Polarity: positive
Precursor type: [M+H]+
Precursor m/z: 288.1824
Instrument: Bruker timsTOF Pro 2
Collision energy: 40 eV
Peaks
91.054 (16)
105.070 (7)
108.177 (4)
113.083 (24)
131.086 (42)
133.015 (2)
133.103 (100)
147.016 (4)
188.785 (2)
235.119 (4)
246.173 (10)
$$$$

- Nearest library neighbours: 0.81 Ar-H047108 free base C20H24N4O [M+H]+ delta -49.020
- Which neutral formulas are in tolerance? C15H21N5O (+1.8 ppm), C13H26N3O2P (-4.0 ppm), C9H23F2N5O3 (-6.2 ppm), C14H25NO5 (+6.4 ppm); 10 CHNOPSFCl formulas within 10 ppm
- Molecular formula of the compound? C15H21N5O
- Fragment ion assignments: 246.173 C13H20N5+, 133.103 C10H13+, 131.086 C10H11+, 113.083 C4H9N4+, 105.070 C8H9+, 91.054 C7H7+
- Which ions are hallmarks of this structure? 91.054 = benzyl/tropylium
- Degree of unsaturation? 8
- Groups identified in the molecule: urea, benzene ring
- Structure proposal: Cc1cccc(C(C)NC(=O)N(C)Cc2nnc[nH]2)c1C
